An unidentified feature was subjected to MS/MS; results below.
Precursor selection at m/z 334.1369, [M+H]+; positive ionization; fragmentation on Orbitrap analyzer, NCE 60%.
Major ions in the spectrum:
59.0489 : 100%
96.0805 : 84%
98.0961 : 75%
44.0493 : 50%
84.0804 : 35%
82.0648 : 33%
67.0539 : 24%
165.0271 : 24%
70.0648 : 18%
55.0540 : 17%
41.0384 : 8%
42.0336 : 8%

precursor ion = C14H19F3N3O3+
fragments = 165.0271 C5H4F3N2O+; 98.0961 C6H12N+; 96.0805 C6H10N+; 84.0804 C5H10N+; 82.0648 C5H8N+; 67.0539 C5H7+; 59.0489 C3H7O+; 44.0493 C2H6N+
formula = C14H18F3N3O3
smiles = CCOCC(=O)N1CCC(Oc2nccc(C(F)(F)F)n2)CC1
